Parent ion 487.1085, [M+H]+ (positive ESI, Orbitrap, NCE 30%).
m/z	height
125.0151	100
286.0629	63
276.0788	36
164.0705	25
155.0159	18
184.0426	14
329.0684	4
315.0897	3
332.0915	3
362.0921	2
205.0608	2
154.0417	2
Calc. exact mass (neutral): 486.1016
Looking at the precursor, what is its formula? C24H24ClN2O5S+
What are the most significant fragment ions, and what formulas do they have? 329.0684 C17H14ClN2O3+, 286.0629 C16H13ClNO2+, 184.0426 C8H10NO2S+, 164.0705 C9H10NO2+, 155.0159 C7H7O2S+, 125.0151 C7H6Cl+
Which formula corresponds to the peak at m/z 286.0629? C16H13ClNO2+
Which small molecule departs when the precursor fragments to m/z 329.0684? C7H10O2S
Characteristic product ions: 125.0151 = chlorobenzyl
Which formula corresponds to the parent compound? C24H23ClN2O5S
Double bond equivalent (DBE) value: 14
What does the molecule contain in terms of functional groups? amide; sulfonamide; benzene ring; aryl chloride
What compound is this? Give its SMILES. Cc1ccc(S(=O)(=O)N(CC(=O)Nc2ccc3c(c2)OCCO3)Cc2ccc(Cl)cc2)cc1
